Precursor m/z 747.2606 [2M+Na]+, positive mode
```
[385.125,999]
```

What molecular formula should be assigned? C18H17F3N4O
Which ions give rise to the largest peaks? 385.125 C18H17F3N4NaO+
Which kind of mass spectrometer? Bruker timsTOF Pro 2
Energy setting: 40 eV
Collision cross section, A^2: 258.7
